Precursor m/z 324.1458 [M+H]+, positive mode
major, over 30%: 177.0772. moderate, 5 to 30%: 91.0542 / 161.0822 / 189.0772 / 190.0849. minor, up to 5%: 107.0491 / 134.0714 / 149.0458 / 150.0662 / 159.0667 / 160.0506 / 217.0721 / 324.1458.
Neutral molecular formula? C17H17N5O2. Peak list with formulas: 190.0849 C9H10N4O+, 189.0772 C9H9N4O+, 177.0772 C8H9N4O+, 161.0822 C8H9N4+, 91.0542 C7H7+. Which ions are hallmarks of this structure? 91.0542 = benzyl/tropylium. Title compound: N-benzyl-2-(4-oxo-4,6,7,8-tetrahydro-3H-pyrrolo[2,1-f]purin-3-yl)acetamide. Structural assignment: O=C(Cn1cnc2nc3n(c2c1=O)CCC3)NCc1ccccc1. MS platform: Orbitrap ID-X. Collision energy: NCE 60%.
